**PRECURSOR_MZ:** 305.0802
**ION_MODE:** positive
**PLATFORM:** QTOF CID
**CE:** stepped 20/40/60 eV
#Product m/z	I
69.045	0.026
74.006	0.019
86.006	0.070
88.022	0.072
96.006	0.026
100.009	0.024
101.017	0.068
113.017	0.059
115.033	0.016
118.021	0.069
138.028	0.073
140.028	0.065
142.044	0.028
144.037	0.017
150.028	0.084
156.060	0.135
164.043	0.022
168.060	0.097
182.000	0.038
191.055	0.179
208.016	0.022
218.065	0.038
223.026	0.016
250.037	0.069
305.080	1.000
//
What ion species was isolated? [M+H]+. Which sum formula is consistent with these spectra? C10H11F3N6S. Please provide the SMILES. CCc1nsc(N2CCn3c(nnc3C(F)(F)F)C2)n1.
